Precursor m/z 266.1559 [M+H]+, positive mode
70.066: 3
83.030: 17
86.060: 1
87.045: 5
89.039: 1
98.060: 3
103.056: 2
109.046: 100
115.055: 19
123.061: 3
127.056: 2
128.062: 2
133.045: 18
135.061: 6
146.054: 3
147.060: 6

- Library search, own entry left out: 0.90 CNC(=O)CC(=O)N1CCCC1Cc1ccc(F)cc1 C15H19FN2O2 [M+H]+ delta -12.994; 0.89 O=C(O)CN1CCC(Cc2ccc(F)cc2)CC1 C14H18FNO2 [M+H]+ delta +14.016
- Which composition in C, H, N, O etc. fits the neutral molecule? C15H20FNO2
- Write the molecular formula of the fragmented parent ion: C15H21FNO2+
- Detected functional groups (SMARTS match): carboxylic acid, tertiary amine, benzene ring, pyrrolidine, aryl fluoride
- SMILES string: O=C(O)CCCN1CCCC1Cc1cccc(F)c1
- Instrument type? Bruker timsTOF Pro 2
- CE: 60 eV
- Collision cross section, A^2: 154.5
